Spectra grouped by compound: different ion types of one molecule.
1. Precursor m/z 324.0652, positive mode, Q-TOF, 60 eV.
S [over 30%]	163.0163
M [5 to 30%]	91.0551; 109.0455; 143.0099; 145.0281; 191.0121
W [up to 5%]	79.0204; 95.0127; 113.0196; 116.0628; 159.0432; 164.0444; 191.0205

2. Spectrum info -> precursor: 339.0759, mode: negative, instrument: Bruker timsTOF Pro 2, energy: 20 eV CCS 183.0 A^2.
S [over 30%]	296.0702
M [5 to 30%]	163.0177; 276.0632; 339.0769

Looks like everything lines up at 340.0845 from 324.0652 as [M+H-NH3]+; 340.0832 from 339.0759 as [M-H]- neutral.
{"formula": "C16H12F4N2O2", "fragments": "from the [M-H]- precursor, 296.0702 C15H10F4NO-; 276.0632 C15H9F3NO-; 163.0177 C7H3F4-", "smiles": "NC(=O)C(NC(=O)c1ccc(F)c(C(F)(F)F)c1)c1ccccc1"}
